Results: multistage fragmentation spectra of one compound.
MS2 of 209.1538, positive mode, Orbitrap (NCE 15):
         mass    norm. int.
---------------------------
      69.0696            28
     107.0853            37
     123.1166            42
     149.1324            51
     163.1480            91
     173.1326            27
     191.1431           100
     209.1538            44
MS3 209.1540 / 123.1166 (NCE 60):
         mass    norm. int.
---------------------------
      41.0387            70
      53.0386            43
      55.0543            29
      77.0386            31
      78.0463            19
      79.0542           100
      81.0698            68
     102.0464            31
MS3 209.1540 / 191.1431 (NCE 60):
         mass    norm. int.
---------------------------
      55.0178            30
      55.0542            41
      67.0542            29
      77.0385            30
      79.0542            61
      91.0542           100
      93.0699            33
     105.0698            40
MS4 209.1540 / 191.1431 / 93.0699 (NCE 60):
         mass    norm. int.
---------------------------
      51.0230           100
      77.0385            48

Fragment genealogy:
C13H21O2+, minus C4H6O2 gives C9H15+
C13H21O2+, minus H2O gives C13H19O+, minus C6H10O gives C7H9+
What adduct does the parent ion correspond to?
[M+H-H2O]+
Q: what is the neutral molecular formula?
C13H22O3
Chemical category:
Dihydrofurans / Furanones
NPClassifier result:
Polyketides > Miscellaneous polyketides
Annotated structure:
CCC(C)(O)CCCCCC1C=CC(=O)O1
Any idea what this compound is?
(2S)-2-(6-hydroxy-6-methyloctyl)-2H-furan-5-one
